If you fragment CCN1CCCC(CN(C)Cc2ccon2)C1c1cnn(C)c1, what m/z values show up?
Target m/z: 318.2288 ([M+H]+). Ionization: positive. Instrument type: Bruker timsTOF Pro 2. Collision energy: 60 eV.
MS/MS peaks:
ion at 125.0716, 1.00
ion at 82.0288, 0.96
ion at 95.0608, 0.08
ion at 96.0675, 0.08
ion at 81.0442, 0.05
